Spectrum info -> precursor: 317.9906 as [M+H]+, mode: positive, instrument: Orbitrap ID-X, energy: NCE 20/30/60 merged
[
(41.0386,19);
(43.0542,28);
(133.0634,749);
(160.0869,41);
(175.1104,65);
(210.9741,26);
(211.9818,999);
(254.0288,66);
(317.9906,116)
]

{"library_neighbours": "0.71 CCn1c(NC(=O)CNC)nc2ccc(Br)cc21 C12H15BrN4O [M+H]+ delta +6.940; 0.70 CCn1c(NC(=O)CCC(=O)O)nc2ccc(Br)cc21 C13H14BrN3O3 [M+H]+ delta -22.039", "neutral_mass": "316.9834", "formula": "C10H12BrN3O2S", "smiles": "CC(C)S(=O)(=O)n1c(N)nc2ccc(Br)cc21"}
